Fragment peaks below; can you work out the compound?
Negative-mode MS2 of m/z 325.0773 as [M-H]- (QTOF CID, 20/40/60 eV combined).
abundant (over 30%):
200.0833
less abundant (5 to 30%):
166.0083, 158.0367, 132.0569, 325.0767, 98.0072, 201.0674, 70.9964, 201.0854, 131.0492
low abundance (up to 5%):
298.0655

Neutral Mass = 326.0837
Fragments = 200.0833 C11H10N3O-, 166.0083 C6H4N3OS-, 158.0367 C8H4N3O-, 132.0569 C7H6N3-, 98.0072 C4H4NS-
Formula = C16H14N4O2S
Smiles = Cc1ncsc1-c1nc(-c2cccc(NC(=O)C3CC3)c2)no1
